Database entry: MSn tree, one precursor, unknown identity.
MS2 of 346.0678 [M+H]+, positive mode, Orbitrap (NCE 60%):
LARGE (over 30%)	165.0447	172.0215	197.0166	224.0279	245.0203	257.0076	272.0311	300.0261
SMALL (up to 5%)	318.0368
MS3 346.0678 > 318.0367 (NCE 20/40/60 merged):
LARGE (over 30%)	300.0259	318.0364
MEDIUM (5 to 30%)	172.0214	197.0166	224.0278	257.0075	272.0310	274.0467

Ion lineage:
C16H16N3O2S2+ -(C2H4)-> C14H12N3O2S2+
Formula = C16H15N3O2S2
Smiles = CCOC(=O)c1sc2nc(SC)nc(-c3ccccc3)c2c1N
